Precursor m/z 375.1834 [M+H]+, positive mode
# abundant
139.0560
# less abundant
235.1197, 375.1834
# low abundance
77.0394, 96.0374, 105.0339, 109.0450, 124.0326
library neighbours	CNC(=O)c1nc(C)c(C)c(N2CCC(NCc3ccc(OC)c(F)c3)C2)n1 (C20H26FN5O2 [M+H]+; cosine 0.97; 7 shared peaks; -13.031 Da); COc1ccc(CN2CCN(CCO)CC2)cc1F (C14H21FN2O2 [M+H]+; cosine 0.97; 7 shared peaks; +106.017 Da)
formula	C19H23FN4O3
fragments	139.0560 C8H8FO+, 105.0339 C7H5O+
name	3-{4-[(3-fluoro-4-methoxyphenyl)methyl]piperazine-1-carbonyl}-5,6-dimethyl-1,2-dihydropyrazin-2-one
smiles	COc1ccc(CN2CCN(C(=O)c3nc(C)c(C)[nH]c3=O)CC2)cc1F
instrument	Bruker timsTOF Pro 2
collision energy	stepped 20/40/60 eV
ccs	190.8
